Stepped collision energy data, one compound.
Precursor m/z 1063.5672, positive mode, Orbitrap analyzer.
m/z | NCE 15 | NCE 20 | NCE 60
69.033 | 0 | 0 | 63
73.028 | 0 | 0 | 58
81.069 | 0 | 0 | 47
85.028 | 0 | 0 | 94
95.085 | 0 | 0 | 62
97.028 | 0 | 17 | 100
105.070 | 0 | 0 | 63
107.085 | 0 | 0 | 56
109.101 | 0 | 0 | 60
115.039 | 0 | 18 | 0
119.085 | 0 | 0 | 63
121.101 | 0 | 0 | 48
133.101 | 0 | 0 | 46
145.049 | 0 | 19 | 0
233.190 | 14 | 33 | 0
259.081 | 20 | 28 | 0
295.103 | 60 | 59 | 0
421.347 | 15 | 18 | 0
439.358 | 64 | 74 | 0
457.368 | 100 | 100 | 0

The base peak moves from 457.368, C30H49O3+, at the lowest energy to 97.028, C5H5O2+, at the highest.
Question: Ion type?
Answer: [M+H]+
Question: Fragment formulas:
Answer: 457.368 C30H49O3+; 439.358 C30H47O2+; 421.347 C30H45O+; 295.103 C11H19O9+; 259.081 C11H15O7+; 233.190 C16H25O+; 145.049 C6H9O4+; 115.039 C5H7O3+
Question: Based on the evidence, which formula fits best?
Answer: C52H86O22
Question: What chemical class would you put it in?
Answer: Lipids and lipid-like molecules > Prenol lipids > Triterpenoids
Question: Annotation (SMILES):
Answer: CC1(C)CCC23COC4(CCC5C6(C)CCC(OC7OCC(OC8OC(CO)C(O)C(O)C8OC8OCC(O)C(O)C8O)C(O)C7OC7OC(CO)C(O)C(O)C7O)C(C)(CO)C6CCC5(C)C4(C)CC2O)C3C1
Question: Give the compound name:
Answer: desglucoanagalloside B
